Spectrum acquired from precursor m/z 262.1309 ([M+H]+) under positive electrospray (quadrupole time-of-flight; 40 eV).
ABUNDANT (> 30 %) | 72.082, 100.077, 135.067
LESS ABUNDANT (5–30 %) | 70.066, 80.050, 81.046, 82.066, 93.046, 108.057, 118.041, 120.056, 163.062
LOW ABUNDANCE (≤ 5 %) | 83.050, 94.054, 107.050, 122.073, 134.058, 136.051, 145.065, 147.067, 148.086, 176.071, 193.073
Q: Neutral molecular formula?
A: C12H15N5O2
Q: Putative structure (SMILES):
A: Cc1cncnc1-c1noc(C2CNCC(C)O2)n1
